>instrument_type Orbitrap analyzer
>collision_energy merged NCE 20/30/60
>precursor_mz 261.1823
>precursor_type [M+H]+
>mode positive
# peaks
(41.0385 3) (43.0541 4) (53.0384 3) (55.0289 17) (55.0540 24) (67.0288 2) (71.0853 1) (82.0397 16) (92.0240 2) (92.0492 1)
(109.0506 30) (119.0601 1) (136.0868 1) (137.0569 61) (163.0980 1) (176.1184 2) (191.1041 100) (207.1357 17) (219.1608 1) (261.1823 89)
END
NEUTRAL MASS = 260.1749
FORMULA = C13H20N6
PRECURSOR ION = C13H21N6+
FRAGMENTS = 207.1357 C9H15N6+; 191.1041 C8H11N6+; 137.0569 C4H5N6+; 55.0540 C4H7+; 43.0541 C3H7+; 41.0385 C3H5+
GROUPS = pyrimidine
SMILES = CCC(CC)Nc1ncnc2c1nnn2CC1CC1
